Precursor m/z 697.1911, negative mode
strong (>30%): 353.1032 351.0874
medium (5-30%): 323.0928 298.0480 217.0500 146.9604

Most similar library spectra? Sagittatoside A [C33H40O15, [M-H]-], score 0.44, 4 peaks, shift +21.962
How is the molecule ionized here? [M+Cl]-
Theoretical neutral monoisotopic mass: 662.2211
Give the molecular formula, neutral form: C32H38O15
Any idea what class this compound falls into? Phenylpropanoids and polyketides > Flavonoids
Output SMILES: CC(C)=CCc1c(OC2OC(CO)C(O)C(O)C2O)cc(O)c2c(=O)c(OC3OC(C)C(O)C(O)C3O)c(-c3ccc(O)cc3)oc12
State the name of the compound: Epimedoside A
List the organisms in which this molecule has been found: Epimedium diphyllum, Vancouveria hexandra, Epimedium sagittatum and others
Instrument: Orbitrap ID-X
Collision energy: 60% (normalized)
